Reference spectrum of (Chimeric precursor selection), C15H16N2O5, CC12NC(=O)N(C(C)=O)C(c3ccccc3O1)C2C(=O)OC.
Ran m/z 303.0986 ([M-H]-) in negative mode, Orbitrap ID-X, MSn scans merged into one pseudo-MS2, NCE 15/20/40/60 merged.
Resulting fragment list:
>30%:
117.0341
5-30%:
41.0030,41.9981,58.0294,119.0497,145.0284,160.0759,218.0805
